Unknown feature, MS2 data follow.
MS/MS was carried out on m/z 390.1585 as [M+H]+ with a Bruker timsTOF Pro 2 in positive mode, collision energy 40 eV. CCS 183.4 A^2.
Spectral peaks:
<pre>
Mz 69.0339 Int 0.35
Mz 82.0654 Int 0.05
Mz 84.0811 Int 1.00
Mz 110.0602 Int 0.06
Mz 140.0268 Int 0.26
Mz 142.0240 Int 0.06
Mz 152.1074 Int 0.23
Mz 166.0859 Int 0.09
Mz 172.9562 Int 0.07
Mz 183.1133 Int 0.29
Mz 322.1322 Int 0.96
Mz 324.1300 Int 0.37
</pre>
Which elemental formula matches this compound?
C20H24ClN3O3
Groups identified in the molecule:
amide; lactam; benzene ring; piperidine; aryl chloride
In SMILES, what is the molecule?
O=C(NC1CCN(C(=O)C2CC2)CC1)C1CC(=O)N(c2cccc(Cl)c2)C1
Name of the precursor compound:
1-(3-chlorophenyl)-N-(1-cyclopropanecarbonylpiperidin-4-yl)-5-oxopyrrolidine-3-carboxamide
